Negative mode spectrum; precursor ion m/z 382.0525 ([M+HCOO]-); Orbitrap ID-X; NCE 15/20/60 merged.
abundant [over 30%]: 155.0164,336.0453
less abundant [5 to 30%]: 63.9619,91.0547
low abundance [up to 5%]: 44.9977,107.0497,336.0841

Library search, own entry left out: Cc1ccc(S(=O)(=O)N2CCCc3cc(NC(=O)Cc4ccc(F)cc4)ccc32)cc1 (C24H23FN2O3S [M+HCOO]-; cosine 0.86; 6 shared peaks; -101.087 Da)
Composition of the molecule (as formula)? C16H16ClNO3S
For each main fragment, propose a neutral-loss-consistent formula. 336.0453 C16H15ClNO3S-; 91.0547 C7H7-; 63.9619 O2S-
What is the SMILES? Cc1ccc(S(=O)(=O)CCC(=O)Nc2ccc(Cl)cc2)cc1
